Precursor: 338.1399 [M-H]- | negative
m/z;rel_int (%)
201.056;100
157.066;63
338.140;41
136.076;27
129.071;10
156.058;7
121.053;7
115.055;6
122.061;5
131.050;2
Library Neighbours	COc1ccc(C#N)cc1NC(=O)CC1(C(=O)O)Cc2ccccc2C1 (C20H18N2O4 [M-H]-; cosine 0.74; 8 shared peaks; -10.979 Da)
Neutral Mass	339.1471
Formula	C20H21NO4
Precursor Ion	C20H20NO4-
Smiles	COc1ccccc1N(C)C(=O)CC1(C(=O)O)Cc2ccccc2C1
Instrument	Bruker timsTOF Pro 2
Collision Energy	stepped 20/40/60 eV
Ccs	183.3
